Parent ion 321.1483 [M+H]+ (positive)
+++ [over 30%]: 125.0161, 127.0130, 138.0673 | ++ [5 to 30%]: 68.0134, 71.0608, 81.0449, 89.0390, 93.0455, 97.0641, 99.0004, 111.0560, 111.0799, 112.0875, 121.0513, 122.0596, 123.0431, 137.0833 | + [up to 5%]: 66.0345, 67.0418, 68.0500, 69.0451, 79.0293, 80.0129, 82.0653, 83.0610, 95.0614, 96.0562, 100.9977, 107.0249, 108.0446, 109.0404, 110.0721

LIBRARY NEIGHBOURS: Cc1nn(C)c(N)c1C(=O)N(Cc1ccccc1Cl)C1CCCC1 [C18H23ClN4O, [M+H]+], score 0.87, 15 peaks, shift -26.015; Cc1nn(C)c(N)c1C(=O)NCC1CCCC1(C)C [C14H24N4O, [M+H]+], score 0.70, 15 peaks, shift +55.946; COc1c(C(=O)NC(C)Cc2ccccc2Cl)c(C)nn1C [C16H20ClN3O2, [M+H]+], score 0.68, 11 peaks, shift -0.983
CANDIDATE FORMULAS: C12H22FN4O3P (-1.0 ppm), C16H21ClN4O (+2.0 ppm), C16H23F3OS (-3.6 ppm), C13H24F4O2S (-7.2 ppm), C13H25ClN4OS (-8.5 ppm); 44 CHNOPSFCl formulas within 10 ppm
FORMULA: C16H21ClN4O
FRAGMENTS: 125.0161 C7H6Cl+, 121.0513 C5H5N4+, 112.0875 C5H10N3+, 110.0721 C5H8N3+, 95.0614 C5H7N2+, 93.0455 C5H5N2+, 89.0390 C7H5+, 81.0449 C4H5N2+
GROUPS: amide; benzene ring; pyrazole; aryl chloride
SMILES: CCC(Cc1ccc(Cl)cc1)NC(=O)c1c(C)nn(C)c1N
NAME: 5-amino-N-[1-(4-chlorophenyl)butan-2-yl]-1,3-dimethyl-1H-pyrazole-4-carboxamide
INSTRUMENT: Bruker timsTOF Pro 2
COLLISION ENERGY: 60 eV
CCS: 176.1
